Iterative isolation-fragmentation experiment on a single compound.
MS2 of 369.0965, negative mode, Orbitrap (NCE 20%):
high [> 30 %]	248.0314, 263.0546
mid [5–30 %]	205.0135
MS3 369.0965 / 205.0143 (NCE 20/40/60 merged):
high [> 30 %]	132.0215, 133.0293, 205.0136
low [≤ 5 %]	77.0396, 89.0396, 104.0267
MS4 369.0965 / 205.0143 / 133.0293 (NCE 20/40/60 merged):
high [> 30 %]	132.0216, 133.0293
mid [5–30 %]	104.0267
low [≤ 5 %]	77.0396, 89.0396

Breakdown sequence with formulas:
C20H17O7-, minus C10H12O2 gives C10H5O5-, minus C2O3 gives C8H5O2-
{"adduct": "[M-H]-", "formula": "C20H18O7", "class": "Lipids and lipid-like molecules > Fatty Acyls > Fatty acid esters", "smiles": "COC(=O)C1(Cc2ccc(O)cc2)OC(=O)C(OC)=C1c1ccc(O)cc1", "name": "2-O-methylbutyrolactone II", "main_family": "Trichocomaceae"}
